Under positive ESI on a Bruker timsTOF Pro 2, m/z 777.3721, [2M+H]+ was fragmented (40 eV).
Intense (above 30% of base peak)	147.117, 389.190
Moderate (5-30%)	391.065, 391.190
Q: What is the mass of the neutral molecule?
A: 388.1821
Q: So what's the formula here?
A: C21H28N2O3S
Q: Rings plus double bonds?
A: 9
Q: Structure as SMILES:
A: Cc1ccc(S(C)(=O)=O)cc1NC(=O)CNCc1ccc(C(C)(C)C)cc1
